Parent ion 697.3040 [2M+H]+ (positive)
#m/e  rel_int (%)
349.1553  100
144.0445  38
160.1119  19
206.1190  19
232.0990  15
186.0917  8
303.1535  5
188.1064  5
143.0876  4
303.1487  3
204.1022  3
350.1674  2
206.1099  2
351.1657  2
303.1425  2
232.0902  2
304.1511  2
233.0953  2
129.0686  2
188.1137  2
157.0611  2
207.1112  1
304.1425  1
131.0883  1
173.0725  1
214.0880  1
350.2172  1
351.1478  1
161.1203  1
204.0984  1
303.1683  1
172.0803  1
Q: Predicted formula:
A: C21H20N2O3
Q: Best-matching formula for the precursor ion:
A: C42H41N4O6+
Q: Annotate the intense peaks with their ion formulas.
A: 349.1553 C21H21N2O3+; 232.0990 C13H14NO3+; 206.1190 C12H16NO2+; 160.1119 C11H14N+; 144.0445 C9H6NO+
Q: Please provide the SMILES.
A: C1CC(C(=O)O)(c2ccccc2)CCN1C(=O)c1cc2ccccc2[nH]1
Q: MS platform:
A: Bruker timsTOF Pro 2
Q: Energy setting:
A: 20/40/60 eV combined
Q: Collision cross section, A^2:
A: 259.7
